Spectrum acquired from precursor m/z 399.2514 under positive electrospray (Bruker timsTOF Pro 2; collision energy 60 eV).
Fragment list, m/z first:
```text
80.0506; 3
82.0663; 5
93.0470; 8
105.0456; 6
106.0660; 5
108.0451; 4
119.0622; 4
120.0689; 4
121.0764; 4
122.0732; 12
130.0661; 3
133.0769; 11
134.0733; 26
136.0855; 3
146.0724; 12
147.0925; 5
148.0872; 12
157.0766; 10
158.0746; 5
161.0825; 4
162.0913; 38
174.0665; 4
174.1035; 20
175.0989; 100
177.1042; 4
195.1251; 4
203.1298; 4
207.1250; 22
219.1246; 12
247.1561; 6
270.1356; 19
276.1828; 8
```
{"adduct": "[M+H]+", "fragments": "270.1356 C14H16N5O+; 207.1250 C10H15N4O+; 175.0989 C9H11N4+; 174.1035 C10H12N3+; 162.0913 C10H12NO+; 148.0872 C8H10N3+; 146.0724 C8H8N3+; 134.0733 C7H8N3+", "formula": "C21H30N6O2", "smiles": "Cc1nc(C(=O)N(C)C)nc(N2CCC(NCc3cc(C4CCC4)on3)C2)c1C"}
